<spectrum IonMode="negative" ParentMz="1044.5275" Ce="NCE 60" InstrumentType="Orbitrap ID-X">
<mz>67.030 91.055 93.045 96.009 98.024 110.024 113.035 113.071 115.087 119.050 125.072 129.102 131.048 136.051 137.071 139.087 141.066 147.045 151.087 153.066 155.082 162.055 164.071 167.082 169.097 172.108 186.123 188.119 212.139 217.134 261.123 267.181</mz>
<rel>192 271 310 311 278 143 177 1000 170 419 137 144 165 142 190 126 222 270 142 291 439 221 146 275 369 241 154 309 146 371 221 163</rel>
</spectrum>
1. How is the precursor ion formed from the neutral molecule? [M-H]-
2. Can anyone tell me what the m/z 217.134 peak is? C13H17N2O-
3. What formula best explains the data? C50H71N13O12
4. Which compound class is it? Organic acids and derivatives > Carboxylic acids and derivatives > Amino acids, peptides, and analogues
5. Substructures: carboxylic acid, amide, phenol, primary amine, guanidine, benzene ring, pyrrolidine
6. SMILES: CCC(C)C(NC(=O)C(Cc1ccc(O)cc1)NC(=O)C(NC(=O)C(CCCN=C(N)N)NC(=O)C(N)CC(=O)O)C(C)C)C(=O)NC(Cc1cnc[nH]1)C(=O)N1CCCC1C(=O)NC(Cc1ccccc1)C(=O)O
7. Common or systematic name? Angiotensin ii
